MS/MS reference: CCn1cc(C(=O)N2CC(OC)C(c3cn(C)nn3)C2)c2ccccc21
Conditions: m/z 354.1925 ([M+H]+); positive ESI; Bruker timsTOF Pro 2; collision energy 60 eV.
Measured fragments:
strong (>30%): 116.0500 144.0451 172.0764
medium (5-30%): 89.0393 129.0578 144.0815 157.0531
